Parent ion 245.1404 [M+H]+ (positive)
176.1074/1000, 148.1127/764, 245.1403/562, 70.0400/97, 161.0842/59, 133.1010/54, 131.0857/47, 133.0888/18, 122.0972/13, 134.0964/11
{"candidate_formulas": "C5H18ClFN8 (+1.7 ppm), C13H16N4O (+2.9 ppm), C13H24S2 (+4.8 ppm), C7H18F2N4O3 (-6.4 ppm), C12H20O5 (+8.4 ppm); 9 CHNOPSFCl formulas within 10 ppm", "formula": "C13H16N4O", "fragments": "176.1074 C11H14NO+, 148.1127 C10H14N+, 70.0400 C2H4N3+", "groups": "amide, benzene ring", "name": "N-(3,5-dimethylphenyl)-2-(1H-1,2,4-triazol-1-yl)propanamide", "smiles": "Cc1cc(C)cc(NC(=O)C(C)n2cncn2)c1", "instrument": "Bruker timsTOF Pro 2", "collision_energy": "20 eV", "ccs": "165.4"}
